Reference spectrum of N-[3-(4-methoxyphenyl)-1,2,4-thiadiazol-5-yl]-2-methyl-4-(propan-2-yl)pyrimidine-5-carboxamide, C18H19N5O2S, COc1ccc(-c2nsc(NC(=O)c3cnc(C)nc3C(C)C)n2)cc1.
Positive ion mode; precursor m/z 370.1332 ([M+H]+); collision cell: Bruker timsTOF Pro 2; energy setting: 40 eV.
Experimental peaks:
67.0549 = 5
94.0656 = 42
118.0656 = 4
122.0604 = 14
133.0525 = 9
134.0601 = 5
135.0923 = 8
145.0767 = 9
163.0870 = 100
166.0325 = 56
189.0778 = 4
208.0543 = 57
